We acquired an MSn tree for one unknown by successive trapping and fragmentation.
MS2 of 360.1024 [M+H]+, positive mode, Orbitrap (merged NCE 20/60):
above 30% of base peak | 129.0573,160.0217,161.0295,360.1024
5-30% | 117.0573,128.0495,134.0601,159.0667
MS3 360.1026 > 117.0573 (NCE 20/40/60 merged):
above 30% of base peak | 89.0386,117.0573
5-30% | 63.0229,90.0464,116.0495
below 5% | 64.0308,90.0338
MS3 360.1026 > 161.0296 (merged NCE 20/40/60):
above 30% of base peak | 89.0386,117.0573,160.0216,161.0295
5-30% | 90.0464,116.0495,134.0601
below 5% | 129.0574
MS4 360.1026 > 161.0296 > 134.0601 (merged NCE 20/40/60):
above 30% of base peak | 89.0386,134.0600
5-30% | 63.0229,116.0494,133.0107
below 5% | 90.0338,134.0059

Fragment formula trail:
C18H14N7S+ -(C9H7N6)-> C9H7NS+
1. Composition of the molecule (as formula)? C18H13N7S
2. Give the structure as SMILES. Cn1cc(-c2ccc3nnc(Sc4ccc5ncccc5c4)n3n2)cn1
